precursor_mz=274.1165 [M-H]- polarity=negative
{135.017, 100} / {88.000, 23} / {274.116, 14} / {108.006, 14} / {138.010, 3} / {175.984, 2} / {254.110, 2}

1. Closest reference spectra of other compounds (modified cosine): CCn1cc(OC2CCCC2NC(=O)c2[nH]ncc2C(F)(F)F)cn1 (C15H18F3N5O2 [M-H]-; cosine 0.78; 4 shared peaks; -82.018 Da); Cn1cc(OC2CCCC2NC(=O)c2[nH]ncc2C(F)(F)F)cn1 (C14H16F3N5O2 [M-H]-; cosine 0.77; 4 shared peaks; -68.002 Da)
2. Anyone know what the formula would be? C12H16F3N3O
3. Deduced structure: CC(C)C1CC(NC(=O)c2[nH]ncc2C(F)(F)F)C1
4. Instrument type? Orbitrap ID-X
5. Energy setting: 30% (normalized)
